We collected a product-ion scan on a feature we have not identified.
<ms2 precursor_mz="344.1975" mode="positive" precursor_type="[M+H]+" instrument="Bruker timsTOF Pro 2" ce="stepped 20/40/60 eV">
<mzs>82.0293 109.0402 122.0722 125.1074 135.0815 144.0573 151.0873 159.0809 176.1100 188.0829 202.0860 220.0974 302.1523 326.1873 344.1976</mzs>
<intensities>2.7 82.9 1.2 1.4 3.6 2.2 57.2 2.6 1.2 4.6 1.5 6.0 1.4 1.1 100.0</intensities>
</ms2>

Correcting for [M+H]+, the parent compound comes out at 344.1975 - 1.0073 = 343.1902 Da.
Formula: C19H25N3O3, +1.8 ppm, RDBE 9 (one of 40 candidates at 10 ppm).
Observed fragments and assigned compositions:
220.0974 C12H14NO3+, loss of C7H12N2
188.0829 C10H10N3O+, loss of C9H16O2
151.0873 C8H11N2O+, loss of C11H15NO2
135.0815 C9H11O+, loss of C10H15N3O2
109.0402 C5H5N2O+, loss of C14H21NO2
Structure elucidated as COc1cccc(C2CC(O)CN2C(=O)c2cnn(C(C)C)c2C)c1; its formula is C19H25N3O3.
